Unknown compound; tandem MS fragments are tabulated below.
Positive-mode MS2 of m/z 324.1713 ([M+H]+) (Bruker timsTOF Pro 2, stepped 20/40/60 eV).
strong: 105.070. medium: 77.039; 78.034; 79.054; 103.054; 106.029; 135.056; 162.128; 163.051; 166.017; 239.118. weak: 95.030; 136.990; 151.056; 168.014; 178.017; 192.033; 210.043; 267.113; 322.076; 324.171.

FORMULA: C19H21N3O2
SMILES: Cc1cccc(CN(C(=O)CNC(=O)c2ccccn2)C2CC2)c1
NAME: N-cyclopropyl-N-[(3-methylphenyl)methyl]-2-[(pyridin-2-yl)formamido]acetamide
